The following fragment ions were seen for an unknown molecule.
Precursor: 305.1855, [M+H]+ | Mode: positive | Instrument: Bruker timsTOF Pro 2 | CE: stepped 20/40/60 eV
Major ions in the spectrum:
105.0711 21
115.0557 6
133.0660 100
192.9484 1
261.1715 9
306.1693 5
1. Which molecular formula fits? C17H24N2O3
2. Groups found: amide; methoxy; tertiary amine; benzene ring; pyrrolidine
3. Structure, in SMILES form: CNC(=O)C1(COC)CCCN1Cc1ccc2c(c1)CCO2
4. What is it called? 1-[(2,3-dihydro-1-benzofuran-5-yl)methyl]-2-(methoxymethyl)-N-methylpyrrolidine-2-carboxamide
